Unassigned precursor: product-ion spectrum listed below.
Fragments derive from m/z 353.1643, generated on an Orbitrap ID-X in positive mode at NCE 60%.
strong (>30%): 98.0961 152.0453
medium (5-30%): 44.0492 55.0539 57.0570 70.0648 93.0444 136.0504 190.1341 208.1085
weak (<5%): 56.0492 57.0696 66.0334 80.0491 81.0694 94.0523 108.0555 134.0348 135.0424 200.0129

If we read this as [M+H]+, the neutral should be 353.1643 - 1.0073 = 352.1570 Da.
Within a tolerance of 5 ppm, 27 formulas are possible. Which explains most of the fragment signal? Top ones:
C16H24N4O3S +0.3 ppm, 99%
C11H25ClN8OS +2.7 ppm, 83%
C10H25N8O2PS +3.2 ppm, 98%
C11H19F3N8O2 -3.6 ppm, 98%
Formula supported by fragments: C16H24N4O3S, +0.3 ppm, RDBE 7.
Interpretation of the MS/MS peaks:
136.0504 C6H6N3O+, loss of C10H19NO2S
135.0424 C6H5N3O+, loss of C10H20NO2S
134.0348 C6H4N3O+, loss of C10H21NO2S
98.0961 C6H12N+, loss of C10H13N3O3S
70.0648 C4H8N+, loss of C12H17N3O3S
57.0570 C3H7N+, loss of C13H18N3O3S
56.0492 C3H6N+, loss of C13H19N3O3S
55.0539 C4H7+, loss of C12H18N4O3S
44.0492 C2H6N+, loss of C14H19N3O3S
Everything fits 6-(AZEPANE-1-SULFONYL)-2-BUTYL-2H,3H-[1,2,4]TRIAZOLO[4,3-A]PYRIDIN-3-ONE, C16H24N4O3S, SMILES CCCCn1nc2ccc(S(=O)(=O)N3CCCCCC3)cn2c1=O.
